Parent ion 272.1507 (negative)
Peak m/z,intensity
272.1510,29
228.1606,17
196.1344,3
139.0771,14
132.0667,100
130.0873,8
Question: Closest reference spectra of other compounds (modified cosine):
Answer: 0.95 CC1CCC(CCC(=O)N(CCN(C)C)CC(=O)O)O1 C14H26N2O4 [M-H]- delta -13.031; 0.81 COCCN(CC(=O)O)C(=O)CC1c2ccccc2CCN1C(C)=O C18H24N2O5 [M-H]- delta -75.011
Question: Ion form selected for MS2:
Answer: [M-H]-
Question: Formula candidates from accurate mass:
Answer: C9H19F4N5 (+1.2 ppm), C13H23NO5 (+1.3 ppm), C6H21ClFN9 (-4.7 ppm), C11H20FN5O2 (-7.8 ppm); 8 CHNOPSFCl formulas within 10 ppm
Question: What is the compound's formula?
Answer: C13H23NO5
Question: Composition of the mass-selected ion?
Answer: C13H22NO5-
Question: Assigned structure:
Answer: COCCN(CC(=O)O)C(=O)CCC1CCC(C)O1
Question: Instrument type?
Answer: Bruker timsTOF Pro 2
Question: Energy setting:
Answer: 20 eV
Question: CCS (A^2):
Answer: 168.4
